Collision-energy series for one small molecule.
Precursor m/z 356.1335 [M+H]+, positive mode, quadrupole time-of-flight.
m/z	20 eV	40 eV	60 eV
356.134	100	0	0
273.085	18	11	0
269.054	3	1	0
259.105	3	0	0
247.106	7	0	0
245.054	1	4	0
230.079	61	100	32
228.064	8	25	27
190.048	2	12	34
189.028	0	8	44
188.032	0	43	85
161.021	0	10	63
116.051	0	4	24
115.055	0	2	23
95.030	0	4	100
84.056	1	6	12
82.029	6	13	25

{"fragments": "273.085 C12H12F3N2O2+; 230.079 C11H11F3NO+; 228.064 C11H9F3NO+; 190.048 C8H7F3NO+; 188.032 C8H5F3NO+; 161.021 C7H4F3O+; 115.055 C9H7+; 84.056 C3H6N3+", "formula": "C15H16F3N5O2", "smiles": "Cn1nncc1C(=O)NC1CCN(c2cccc(OC(F)(F)F)c2)C1"}
